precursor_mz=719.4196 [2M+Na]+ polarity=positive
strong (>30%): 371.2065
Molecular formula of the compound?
C18H28N4O3
MS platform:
Bruker timsTOF Pro 2
Which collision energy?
20 eV
CCS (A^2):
286.9
